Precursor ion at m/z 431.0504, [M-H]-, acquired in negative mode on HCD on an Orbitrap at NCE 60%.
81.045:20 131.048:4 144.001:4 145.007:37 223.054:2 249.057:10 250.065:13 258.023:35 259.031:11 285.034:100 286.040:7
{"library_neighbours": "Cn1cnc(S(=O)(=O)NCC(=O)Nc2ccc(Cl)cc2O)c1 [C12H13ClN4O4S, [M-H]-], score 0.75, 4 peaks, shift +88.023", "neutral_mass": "432.0572", "candidate_formulas": "C18H14ClFN6O2S (+1.2 ppm), C16H18F5O4PS (-1.6 ppm), C16H10F6N6S (-3.5 ppm), C24H9FN6S (-3.9 ppm); 178 CHNOPSFCl formulas within 5 ppm", "formula": "C18H14ClFN6O2S", "precursor_ion": "C18H13ClFN6O2S-", "fragments": "286.040 C12H8N5O2S-, 81.045 C4H5N2-", "smiles": "Cn1cc(S(=O)(=O)Nc2nc3ccccc3nc2Nc2ccc(F)c(Cl)c2)cn1"}
